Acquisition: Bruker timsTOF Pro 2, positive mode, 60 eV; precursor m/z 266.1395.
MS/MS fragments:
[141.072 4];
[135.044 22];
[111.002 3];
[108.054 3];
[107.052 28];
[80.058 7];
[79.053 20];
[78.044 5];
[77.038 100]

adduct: [M+H]+
neutral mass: 265.1314
formula: C14H19NO4
diagnostic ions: 77.038 = phenyl
rdbe: 6
smiles: Cc1ccc(C(=O)OCC(=O)NC(C)(C)C)c(O)c1
name: (tert-butylcarbamoyl)methyl 2-hydroxy-4-methylbenzoate
